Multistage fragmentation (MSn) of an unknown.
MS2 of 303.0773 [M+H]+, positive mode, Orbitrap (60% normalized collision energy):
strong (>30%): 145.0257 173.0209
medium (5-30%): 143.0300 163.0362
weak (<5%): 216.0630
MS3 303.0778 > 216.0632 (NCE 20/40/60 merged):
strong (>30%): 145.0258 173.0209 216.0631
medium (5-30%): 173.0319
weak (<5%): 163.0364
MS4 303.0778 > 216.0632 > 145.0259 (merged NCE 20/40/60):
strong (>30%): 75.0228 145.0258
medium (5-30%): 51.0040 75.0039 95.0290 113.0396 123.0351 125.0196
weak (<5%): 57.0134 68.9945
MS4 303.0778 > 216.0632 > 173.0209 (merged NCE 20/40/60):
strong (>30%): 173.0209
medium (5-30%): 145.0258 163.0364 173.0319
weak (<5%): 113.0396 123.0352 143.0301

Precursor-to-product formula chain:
C13H14F3N2OS+ -(C3H5NS)-> C10H9F3NO+ -(C3H5NO)-> C7H4F3+
C13H14F3N2OS+ -(C3H5NS)-> C10H9F3NO+ -(C2H5N)-> C8H4F3O+
{"formula": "C13H13F3N2OS", "smiles": "CCSC1=NCCN1C(=O)c1ccc(C(F)(F)F)cc1"}
